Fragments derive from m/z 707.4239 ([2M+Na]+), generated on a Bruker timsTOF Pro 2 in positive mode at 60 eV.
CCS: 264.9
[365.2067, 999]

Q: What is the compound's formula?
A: C18H26N6O
Q: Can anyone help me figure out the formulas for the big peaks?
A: 365.2067 C18H26N6NaO+
